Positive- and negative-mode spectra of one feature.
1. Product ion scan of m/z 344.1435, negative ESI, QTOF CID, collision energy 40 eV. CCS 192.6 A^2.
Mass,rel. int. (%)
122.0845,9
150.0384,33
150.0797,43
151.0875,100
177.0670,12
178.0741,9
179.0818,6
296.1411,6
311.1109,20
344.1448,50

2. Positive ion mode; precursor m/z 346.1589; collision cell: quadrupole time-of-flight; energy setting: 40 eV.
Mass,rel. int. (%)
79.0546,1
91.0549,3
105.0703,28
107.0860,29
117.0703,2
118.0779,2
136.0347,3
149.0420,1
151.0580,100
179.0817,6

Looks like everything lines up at 345.1508 from 344.1435 as [M-H]-; 345.1516 from 346.1589 as [M+H]+ neutral.
What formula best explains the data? C18H23N3O2S. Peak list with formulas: from the [M+H]+ precursor, 179.0817 C9H11N2O2+; 151.0580 C9H11S+; 107.0860 C8H11+; 105.0703 C8H9+. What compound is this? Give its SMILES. c1(C(C)C)nc(C)c(C(=O)NCc2ccc(C)cc2SC)c(=O)[nH]1.
